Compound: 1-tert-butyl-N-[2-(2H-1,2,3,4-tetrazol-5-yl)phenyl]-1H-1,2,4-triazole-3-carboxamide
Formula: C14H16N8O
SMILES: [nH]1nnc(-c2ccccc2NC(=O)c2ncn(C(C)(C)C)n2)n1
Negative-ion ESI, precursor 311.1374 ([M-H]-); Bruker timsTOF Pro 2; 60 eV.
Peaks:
intense, above 30% of base peak: 170.037 [C9H4N3O-]; 169.042; 156.033; 124.087 [C6H10N3-]; 93.021 [C3HN4-]. moderate, 5-30%: 198.053; 197.046; 142.037; 141.045; 117.046; 115.042; 114.035; 68.026 [C2H2N3-]; 66.011 [C2N3-]. faint, below 5%: 67.018; 65.015.
